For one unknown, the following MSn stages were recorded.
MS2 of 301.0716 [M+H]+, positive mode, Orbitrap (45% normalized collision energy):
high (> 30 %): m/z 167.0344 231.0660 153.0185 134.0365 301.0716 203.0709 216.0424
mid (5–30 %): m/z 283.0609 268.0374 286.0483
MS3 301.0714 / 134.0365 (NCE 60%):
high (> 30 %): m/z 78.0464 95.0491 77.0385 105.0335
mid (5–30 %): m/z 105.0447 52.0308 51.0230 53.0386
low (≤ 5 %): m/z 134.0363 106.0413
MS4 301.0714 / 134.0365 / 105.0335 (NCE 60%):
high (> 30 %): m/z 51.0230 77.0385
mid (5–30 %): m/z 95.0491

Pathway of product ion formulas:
C16H13O6+, minus C8H7O4 gives C8H6O2+, minus CHO gives C7H5O+
Best-fit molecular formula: C16H12O6
Which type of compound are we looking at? Phenylpropanoids and polyketides > Isoflavonoids > Isoflav-2-enes
NP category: Shikimates and Phenylpropanoids / Isoflavonoids
Proper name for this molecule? Barpisoflavone A
SMILES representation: COc1cc(O)cc2occ(-c3ccc(O)cc3O)c(=O)c12
